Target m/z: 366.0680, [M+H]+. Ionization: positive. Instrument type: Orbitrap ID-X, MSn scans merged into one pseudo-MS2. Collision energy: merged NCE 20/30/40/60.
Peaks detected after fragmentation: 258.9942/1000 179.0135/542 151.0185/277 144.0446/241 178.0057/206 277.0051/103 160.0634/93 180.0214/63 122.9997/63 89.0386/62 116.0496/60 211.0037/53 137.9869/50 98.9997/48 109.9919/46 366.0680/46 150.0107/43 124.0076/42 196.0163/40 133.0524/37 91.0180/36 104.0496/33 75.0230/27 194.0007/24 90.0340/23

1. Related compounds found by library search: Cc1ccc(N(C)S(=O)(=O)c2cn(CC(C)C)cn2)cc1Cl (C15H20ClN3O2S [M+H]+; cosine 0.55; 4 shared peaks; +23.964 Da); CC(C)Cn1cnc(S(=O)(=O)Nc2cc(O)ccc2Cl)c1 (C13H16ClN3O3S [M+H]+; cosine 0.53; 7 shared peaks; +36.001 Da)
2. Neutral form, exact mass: 365.0601
3. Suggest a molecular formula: C16H16ClN3O3S
4. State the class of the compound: Organoheterocyclic compounds > Diazanaphthalenes > Benzodiazines
5. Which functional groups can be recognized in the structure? lactam, aniline nitrogen, sulfonamide, benzene ring, aryl chloride
6. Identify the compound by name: BIDD:GT0410
7. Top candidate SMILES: Cc1ccccc1N1C(=O)c2cc(S(N)(=O)=O)c(Cl)cc2NC1C
